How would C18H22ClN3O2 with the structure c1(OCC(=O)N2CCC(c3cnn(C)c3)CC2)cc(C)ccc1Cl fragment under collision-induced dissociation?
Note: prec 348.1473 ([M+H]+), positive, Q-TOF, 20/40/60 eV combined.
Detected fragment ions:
Strong (>30%):
348.1483 [C18H23ClN3O2+]
Medium (5-30%):
166.1344 [C9H16N3+] / 164.1188 [C9H14N3+] / 155.0264 [C8H8ClO+] / 151.0872 / 150.1034 [C8H12N3+] / 135.0923 [C8H11N2+] / 122.0836 [C7H10N2+] / 121.0767 [C7H9N2+] / 109.0767 [C6H9N2+] / 95.0612 [C5H7N2+]
